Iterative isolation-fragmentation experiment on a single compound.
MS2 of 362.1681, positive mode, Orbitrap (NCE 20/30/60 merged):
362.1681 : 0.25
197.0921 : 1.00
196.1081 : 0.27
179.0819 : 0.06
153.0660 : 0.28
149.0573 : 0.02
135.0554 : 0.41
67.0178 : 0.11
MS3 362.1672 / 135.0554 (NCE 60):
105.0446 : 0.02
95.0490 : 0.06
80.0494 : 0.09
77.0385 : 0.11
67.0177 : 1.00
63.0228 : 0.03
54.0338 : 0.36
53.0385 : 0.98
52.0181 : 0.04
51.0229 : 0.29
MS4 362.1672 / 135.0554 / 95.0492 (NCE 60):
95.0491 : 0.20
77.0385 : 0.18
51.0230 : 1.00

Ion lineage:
C16H23F3N3O3+, minus C9H16F3NO2 gives C7H7N2O+, minus CN2 gives C6H7O+
Which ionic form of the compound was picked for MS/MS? [M+H]+. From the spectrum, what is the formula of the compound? C16H22F3N3O3. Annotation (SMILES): CC1Cc2c(C(=O)NC3CCC(O)(C(F)(F)F)CC3)n[nH]c2C(C)O1.
